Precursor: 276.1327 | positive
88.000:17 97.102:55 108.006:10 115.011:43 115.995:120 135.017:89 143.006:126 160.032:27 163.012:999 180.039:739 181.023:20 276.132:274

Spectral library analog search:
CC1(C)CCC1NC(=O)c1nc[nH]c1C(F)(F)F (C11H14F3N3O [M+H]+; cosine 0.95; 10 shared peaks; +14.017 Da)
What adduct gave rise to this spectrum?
[M+H]+
Which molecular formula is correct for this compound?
C12H16F3N3O
What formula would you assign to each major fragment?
180.039 C5H5F3N3O+, 163.012 C5H2F3N2O+, 143.006 C5HF2N2O+
Structure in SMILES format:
FC(F)(F)c1[nH]cnc1C(=O)NC1CCC(C)(C)C1
Which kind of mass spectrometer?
Bruker timsTOF Pro 2
Energy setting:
stepped 20/40/60 eV
CCS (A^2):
157.9
